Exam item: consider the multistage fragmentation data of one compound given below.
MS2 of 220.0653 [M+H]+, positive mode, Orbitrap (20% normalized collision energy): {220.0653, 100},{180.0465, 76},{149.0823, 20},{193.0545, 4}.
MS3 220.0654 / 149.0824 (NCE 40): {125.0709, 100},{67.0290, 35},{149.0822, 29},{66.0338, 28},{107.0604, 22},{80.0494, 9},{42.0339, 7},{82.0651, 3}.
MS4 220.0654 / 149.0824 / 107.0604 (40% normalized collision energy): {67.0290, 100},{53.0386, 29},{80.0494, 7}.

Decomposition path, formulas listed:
C9H10N5S+, minus C2HNS gives C7H9N4+, minus CH2N2 gives C6H7N2+
{"formula": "C9H9N5S", "smiles": "Cc1cc(C)n2nc(SCC#N)nc2n1"}
